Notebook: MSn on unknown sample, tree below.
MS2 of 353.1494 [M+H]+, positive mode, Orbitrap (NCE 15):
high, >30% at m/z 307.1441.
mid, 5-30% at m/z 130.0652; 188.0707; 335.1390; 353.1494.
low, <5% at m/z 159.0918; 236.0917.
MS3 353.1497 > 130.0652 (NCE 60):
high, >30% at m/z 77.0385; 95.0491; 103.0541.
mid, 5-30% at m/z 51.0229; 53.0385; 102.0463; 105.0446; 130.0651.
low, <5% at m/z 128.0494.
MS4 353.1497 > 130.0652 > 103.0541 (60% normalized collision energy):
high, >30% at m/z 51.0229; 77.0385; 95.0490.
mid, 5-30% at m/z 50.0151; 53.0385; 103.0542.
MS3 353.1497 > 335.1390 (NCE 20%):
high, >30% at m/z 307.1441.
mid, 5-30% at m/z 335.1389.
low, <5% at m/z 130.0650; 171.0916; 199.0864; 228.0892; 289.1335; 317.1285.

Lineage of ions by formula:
C20H21N2O4+ -(C11H13NO4)-> C9H8N+ -(CHN)-> C8H7+
C20H21N2O4+ -(H2O)-> C20H19N2O3+
Formula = C20H20N2O4
Smiles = Cc1ccccc1OCC(=O)NC(Cc1c[nH]c2ccccc12)C(=O)O
